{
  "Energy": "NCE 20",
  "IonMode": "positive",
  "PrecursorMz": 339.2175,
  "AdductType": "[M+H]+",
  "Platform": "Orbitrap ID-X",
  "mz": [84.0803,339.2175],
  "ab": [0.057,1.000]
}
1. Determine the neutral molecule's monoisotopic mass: 338.2107
2. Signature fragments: 84.0803 = tetrahydropyridinium (piperidine type)
3. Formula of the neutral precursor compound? C20H26N4O
4. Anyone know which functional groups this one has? amide; benzene ring; piperidine; pyrimidine
5. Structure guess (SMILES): Cc1cc(N(C)C2CCN(C(=O)CCc3ccccc3)CC2)ncn1
